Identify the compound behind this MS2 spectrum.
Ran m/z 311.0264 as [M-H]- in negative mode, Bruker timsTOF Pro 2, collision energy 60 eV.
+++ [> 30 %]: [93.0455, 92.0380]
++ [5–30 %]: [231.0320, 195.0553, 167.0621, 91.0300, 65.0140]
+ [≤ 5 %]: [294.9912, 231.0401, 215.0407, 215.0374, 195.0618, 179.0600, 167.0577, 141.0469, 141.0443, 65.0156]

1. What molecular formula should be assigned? C13H13ClN2O3S
2. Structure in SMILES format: COc1cc(C)c(Cl)cc1S(=O)(=O)Nc1ccncc1
